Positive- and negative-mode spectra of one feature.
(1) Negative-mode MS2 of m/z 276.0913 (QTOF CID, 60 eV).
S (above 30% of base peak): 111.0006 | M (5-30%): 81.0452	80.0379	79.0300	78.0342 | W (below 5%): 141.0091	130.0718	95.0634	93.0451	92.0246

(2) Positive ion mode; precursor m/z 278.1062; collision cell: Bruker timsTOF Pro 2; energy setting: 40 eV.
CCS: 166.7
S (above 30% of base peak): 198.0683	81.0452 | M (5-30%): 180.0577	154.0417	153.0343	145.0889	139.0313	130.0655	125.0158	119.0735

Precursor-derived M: 277.0986 from 276.0913 as [M-H]-, 277.0989 from 278.1062 as [M+H]+.
1. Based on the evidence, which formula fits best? C14H16ClN3O
2. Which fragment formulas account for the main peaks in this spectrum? from the [M+H]+ precursor, 198.0683 C10H13ClNO+; 180.0577 C10H11ClN+; 154.0417 C8H9ClN+; 130.0655 C9H8N+; 81.0452 C4H5N2+
3. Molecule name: (2S)-2-(4-chlorophenyl)-4-[(1H-imidazol-4-yl)methyl]morpholine
4. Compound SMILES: Clc1ccc(C2CN(Cc3c[nH]cn3)CCO2)cc1
